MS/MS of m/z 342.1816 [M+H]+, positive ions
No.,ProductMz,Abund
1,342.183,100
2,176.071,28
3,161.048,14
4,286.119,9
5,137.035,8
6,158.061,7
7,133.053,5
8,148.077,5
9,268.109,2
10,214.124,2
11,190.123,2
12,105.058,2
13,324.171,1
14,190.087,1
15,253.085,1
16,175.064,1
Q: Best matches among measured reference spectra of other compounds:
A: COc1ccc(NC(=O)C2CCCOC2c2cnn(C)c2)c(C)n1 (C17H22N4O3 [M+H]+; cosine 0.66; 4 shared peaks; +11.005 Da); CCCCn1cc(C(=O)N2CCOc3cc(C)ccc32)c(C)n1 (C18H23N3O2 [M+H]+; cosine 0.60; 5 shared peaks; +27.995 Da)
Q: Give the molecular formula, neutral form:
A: C19H23N3O3
Q: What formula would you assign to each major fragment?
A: 286.119 C15H16N3O3+; 176.071 C10H10NO2+; 137.035 C6H5N2O2+
Q: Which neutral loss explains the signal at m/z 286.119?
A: C4H8
Q: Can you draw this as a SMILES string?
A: COc1cccc2c1N(C(=O)c1ccc(=O)n(C)n1)C(C)(C)CC2C
Q: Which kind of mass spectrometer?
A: Bruker timsTOF Pro 2
Q: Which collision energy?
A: 20/40/60 eV combined
Q: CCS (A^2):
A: 179.0
